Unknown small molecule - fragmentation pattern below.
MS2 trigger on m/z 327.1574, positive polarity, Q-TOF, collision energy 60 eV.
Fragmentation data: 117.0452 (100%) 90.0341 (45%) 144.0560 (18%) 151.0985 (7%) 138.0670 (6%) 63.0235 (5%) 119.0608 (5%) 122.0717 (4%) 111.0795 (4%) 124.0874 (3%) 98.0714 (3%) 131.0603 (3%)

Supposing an [M+H]+ ion, M works out to 327.1574 - 1.0073 = 326.1501 Da.
47 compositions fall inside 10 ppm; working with C16H18N6O2 (+3.1 ppm; RDBE 11).
Formulas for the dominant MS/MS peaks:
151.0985 C7H11N4+, loss of C9H8N2O2
144.0560 C8H6N3+, loss of C8H13N3O2
138.0670 C6H8N3O+, loss of C10H11N3O
117.0452 C7H5N2+, loss of C9H14N4O2
90.0341 C6H4N+, loss of C10H15N5O2
For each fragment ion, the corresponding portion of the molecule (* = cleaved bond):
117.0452 *c1ccc(C#N)c(C)n1
90.0341 *c1ccc(*)c(C)n1
Result: 6-[2-(3-ethyl-1H-1,2,4-triazol-5-yl)morpholine-4-carbonyl]-2-methylpyridine-3-carbonitrile | C16H18N6O2 | C1CN(C(=O)c2ccc(C#N)c(C)n2)CC(c2nc(CC)n[nH]2)O1
